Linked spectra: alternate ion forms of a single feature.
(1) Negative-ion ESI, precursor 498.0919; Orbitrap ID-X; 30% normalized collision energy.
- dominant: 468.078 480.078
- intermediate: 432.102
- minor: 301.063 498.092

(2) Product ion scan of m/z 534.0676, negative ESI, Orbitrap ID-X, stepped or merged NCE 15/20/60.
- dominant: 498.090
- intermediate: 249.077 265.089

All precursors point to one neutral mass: 499.0992 from 498.0919 as [M-H]-, 499.0982 from 534.0676 as [M+Cl]-.
Formula: C24H20Cl2FN5O2
Fragments: from the [M+Cl]- precursor, 498.090 C24H19Cl2FN5O2-
Class: Organic acids and derivatives > Carboxylic acids and derivatives > Carboxylic acid derivatives
Name: VX-11e
Smiles: C(CO)(NC(=O)c1cc(-c2nc(Nc3ccc(F)cc3Cl)ncc2C)c[nH]1)c1cccc(Cl)c1
